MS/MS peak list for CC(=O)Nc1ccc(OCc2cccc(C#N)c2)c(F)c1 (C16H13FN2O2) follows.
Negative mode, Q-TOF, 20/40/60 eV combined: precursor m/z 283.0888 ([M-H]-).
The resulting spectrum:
Peak,m/z,I
1,76.0185,2
2,104.0141,6
3,147.0336,2
4,152.0151,100
5,167.0386,78
6,220.0802,3
7,248.0545,3
8,283.0878,11
CCS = 185.0
